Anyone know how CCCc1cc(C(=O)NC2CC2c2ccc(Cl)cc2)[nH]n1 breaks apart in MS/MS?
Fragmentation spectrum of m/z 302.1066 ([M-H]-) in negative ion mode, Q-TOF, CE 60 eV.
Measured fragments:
81.0460|100% [C4H5N2-]  80.0373|90% [C4H4N2-]  109.0766|37% [C6H9N2-]  93.0455|29% [C5H5N2-]  111.0030|12%  93.0483|9%  66.0352|4% [C4H4N-]  65.0149|4% [C3HN2-]
Collision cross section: 182.4
